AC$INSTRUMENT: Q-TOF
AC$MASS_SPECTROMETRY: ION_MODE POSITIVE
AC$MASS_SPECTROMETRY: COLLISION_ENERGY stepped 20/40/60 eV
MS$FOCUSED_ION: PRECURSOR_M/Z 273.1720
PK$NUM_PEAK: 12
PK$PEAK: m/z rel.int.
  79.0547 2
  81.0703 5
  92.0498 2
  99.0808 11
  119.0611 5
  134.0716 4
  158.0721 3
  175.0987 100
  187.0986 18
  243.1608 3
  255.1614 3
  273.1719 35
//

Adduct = [M+H]+
Formula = C15H20N4O
Smiles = CC1COCCC1Nc1cccc(-c2ncn(C)n2)c1
Name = 3-methyl-N-[3-(1-methyl-1H-1,2,4-triazol-3-yl)phenyl]oxan-4-amine
